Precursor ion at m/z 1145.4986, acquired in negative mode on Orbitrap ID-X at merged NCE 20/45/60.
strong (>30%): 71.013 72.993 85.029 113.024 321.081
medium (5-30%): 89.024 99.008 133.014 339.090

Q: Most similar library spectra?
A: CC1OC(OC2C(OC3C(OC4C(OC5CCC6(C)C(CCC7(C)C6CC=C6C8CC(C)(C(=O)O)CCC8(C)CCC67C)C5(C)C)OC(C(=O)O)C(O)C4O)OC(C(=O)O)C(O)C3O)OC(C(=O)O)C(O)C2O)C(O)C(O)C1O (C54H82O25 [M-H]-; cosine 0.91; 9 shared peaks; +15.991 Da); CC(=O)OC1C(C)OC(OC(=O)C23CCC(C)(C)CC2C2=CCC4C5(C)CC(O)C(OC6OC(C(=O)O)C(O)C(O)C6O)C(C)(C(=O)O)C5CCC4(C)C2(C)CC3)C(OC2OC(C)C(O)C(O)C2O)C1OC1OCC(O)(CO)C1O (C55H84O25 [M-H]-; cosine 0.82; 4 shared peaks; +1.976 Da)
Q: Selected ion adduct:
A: [M-H]-
Q: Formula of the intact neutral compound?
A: C54H82O26
Q: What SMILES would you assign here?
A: CC1OC(OC2C(OC3C(OC4C(OC5CCC6(C)C(CCC7(C)C6CC=C6C8CC(C)(C(=O)O)CCC8(C)CCC67C)C5(C)CO)OC(C(=O)O)C(O)C4O)OC(C(=O)O)C(O)C3O)OC(C(=O)O)C(O)C2O)C(O)C(O)C1O
